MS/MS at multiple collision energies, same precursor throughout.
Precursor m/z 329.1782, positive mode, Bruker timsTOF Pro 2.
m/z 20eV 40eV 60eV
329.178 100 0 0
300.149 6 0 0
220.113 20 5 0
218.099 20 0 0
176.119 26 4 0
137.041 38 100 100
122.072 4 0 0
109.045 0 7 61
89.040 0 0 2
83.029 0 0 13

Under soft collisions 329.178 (C18H22FN4O+) leads; under hard collisions 137.041 (C8H6FO+) leads.
adduct: [M+H]+
fragments: 220.113 C13H15FNO+, 218.099 C13H13FNO+, 176.119 C10H14N3+, 137.041 C8H6FO+, 109.045 C7H6F+
formula: C18H21FN4O
smiles: Cc1cccc(C(=O)N2CCC(n3ncc4c3CNC4)CC2)c1F
